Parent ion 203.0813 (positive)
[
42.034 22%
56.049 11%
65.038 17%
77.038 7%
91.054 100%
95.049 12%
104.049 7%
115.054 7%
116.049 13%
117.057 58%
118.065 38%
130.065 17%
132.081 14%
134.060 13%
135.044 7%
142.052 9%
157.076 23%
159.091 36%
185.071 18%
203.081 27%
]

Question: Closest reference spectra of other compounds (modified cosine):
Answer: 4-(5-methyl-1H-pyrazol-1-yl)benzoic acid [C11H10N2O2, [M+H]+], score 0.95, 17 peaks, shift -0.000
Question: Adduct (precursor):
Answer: [M+H]+
Question: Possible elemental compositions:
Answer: C11H10N2O2 (-1.0 ppm), C8H14ClF3 (+2.0 ppm), C6H11ClN6 (+3.2 ppm)
Question: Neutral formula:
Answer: C11H10N2O2
Question: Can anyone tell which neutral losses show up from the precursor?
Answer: H2O (water) to 185.071; CO2 (carbon dioxide) to 159.091; CH2O2 (formic acid (or H2O + CO)) to 157.076
Question: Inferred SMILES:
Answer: Cc1ccn(-c2cccc(C(=O)O)c2)n1
Question: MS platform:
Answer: Orbitrap ID-X
Question: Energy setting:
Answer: NCE 45%
